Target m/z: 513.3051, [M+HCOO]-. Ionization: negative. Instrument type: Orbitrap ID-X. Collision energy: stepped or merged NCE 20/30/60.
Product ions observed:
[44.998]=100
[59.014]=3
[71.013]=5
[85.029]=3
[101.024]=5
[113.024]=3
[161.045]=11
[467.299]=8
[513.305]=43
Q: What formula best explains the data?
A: C26H44O7
Q: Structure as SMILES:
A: CC1(O)CC23CCC4C(C)(C)C(OC5OC(CO)C(O)C(O)C5O)CCC4(C)C2CCC1C3
Q: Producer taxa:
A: Smallanthus macvaughii
